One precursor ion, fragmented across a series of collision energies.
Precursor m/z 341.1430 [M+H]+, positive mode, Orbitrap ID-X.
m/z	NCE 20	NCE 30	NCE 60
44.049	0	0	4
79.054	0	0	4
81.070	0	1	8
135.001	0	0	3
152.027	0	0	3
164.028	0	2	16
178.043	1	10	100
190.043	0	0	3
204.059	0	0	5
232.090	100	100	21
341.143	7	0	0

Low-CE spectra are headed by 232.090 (C12H14N3S+); high-CE spectra are headed by 178.043 (C8H8N3S+).
{"formula": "C18H20N4OS", "smiles": "Cc1cccc(OCC2CCCN(c3ncnc4ccsc34)C2)n1"}
